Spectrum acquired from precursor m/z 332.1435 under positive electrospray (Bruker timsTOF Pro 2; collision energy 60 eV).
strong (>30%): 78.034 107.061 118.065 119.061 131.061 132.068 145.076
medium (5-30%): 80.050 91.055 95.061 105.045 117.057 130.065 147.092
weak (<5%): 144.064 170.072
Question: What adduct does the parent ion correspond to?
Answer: [M+H]+
Question: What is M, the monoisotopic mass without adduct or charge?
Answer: 331.1357
Question: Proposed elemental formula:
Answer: C15H15F2N7
Question: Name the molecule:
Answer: N-[3-(difluoromethyl)-[1,2,4]triazolo[4,3-b]pyridazin-6-yl]-1-(pyridin-2-yl)pyrrolidin-3-amine
Question: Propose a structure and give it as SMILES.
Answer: c1cc2nnc(C(F)F)n2nc1NC1CCN(c2ccccn2)C1
